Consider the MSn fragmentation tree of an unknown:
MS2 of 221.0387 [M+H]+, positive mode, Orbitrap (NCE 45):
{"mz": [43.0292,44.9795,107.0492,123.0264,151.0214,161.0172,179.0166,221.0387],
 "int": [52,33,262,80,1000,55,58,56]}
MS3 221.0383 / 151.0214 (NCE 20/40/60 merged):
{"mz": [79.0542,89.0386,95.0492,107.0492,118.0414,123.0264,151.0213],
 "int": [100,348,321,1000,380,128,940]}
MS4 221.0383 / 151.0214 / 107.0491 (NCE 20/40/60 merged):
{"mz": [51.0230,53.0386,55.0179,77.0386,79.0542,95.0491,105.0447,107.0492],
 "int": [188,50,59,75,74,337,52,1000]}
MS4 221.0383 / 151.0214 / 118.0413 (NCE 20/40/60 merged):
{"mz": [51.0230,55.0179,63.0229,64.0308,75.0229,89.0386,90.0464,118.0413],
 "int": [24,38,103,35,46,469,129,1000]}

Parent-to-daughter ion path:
C10H9N2O2S+, minus C2H2N2O gives C8H7OS+, minus CS gives C7H7O+
C10H9N2O2S+, minus C2H2N2O gives C8H7OS+, minus HS gives C8H6O+
{"formula": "C10H8N2O2S", "class": "Phenols / 1-hydroxy-2-unsubstituted benzenoids", "smiles": "NC1=NC(=O)C(=Cc2ccc(O)cc2)S1"}
